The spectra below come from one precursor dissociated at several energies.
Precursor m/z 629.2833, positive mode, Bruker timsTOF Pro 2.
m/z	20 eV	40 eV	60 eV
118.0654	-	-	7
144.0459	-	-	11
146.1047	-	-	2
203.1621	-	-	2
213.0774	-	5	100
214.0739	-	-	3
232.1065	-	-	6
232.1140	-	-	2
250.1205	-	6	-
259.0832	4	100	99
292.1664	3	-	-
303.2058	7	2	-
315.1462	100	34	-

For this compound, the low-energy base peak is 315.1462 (C16H19N4O3+) and the high-energy base peak is 213.0774 (C11H9N4O+).
ADDUCT	[2M+H]+
FRAGMENTS	315.1462 C16H19N4O3+, 259.0832 C12H11N4O3+, 213.0774 C11H9N4O+, 144.0459 C9H6NO+
FORMULA	C16H18N4O3
SMILES	CC(C)(C)n1cnc(C(=O)N2CC(C(=O)O)c3ccccc32)n1
